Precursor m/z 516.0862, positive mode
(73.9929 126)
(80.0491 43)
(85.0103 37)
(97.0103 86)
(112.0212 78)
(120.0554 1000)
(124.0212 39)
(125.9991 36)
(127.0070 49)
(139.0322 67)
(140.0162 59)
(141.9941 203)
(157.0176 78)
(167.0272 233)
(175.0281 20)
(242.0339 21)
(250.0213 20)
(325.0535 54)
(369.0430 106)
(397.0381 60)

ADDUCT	[M]+
FORMULA	C19H18N9O5S2+
CLASS	Beta lactams
GROUPS	carboxylic acid; amide; lactam; thioether; imidazole
SMILES	CON=C(C(=O)NC1C(=O)N2C(C(=O)O)=C(C[n+]3ccn4ncccc43)CSC12)c1nsc(N)n1
NAME	Cefozopran
INSTRUMENT	Orbitrap ID-X
COLLISION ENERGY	NCE 15/20/60 merged
